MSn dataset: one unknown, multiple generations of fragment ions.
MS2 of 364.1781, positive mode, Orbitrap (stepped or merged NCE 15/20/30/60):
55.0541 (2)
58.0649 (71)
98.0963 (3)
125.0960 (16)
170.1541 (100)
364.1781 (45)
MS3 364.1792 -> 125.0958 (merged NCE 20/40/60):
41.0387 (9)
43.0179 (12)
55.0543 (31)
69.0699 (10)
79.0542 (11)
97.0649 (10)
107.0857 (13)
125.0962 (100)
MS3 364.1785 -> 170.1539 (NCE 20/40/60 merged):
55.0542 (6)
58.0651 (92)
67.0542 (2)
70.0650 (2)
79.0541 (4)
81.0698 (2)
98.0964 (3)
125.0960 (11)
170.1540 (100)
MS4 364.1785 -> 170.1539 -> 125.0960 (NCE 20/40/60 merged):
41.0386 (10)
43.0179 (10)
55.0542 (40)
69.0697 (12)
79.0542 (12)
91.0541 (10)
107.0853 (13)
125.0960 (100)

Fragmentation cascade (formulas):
C19H27ClN3O2+ -(C11H14ClN3O)-> C8H13O+
C19H27ClN3O2+ -(C9H7ClN2O)-> C10H20NO+ -(C2H7N)-> C8H13O+
1. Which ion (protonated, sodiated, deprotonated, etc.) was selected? [M+H]+
2. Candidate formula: C19H26ClN3O2
3. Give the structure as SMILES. CC(C)C1(CO)CCCN(CCc2nc(-c3cccc(Cl)c3)no2)C1
